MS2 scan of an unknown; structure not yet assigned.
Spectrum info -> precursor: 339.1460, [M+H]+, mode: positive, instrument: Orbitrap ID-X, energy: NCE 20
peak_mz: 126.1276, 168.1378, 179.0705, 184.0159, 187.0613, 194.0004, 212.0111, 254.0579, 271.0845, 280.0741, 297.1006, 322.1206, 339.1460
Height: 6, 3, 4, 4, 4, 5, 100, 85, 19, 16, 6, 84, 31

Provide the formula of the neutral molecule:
C17H23ClN2O3
Can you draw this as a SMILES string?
CC(C)N(C(=O)COc1ccc(Cl)cc1C(N)=O)C1CCCC1
